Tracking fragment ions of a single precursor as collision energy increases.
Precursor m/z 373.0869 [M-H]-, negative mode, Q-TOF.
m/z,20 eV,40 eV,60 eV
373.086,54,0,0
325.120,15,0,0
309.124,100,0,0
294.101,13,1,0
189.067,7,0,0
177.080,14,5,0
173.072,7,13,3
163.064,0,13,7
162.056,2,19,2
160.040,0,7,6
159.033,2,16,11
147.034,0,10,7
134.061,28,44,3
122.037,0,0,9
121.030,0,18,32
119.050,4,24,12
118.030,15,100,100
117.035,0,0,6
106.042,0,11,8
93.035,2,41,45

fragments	177.080 C10H11NO2-, 163.064 C9H9NO2-, 162.056 C9H8NO2-, 134.061 C8H8NO-, 121.030 C7H5O2-, 119.050 C8H7O-, 118.030 C7H4NO-, 106.042 C7H6O-
formula	C18H18N2O5S
smiles	COc1cccc2c1OCC(NS(=O)(=O)Cc1noc3ccccc13)C2
name	1-(1,2-benzoxazol-3-yl)-N-(8-methoxy-3,4-dihydro-2H-1-benzopyran-3-yl)methanesulfonamide
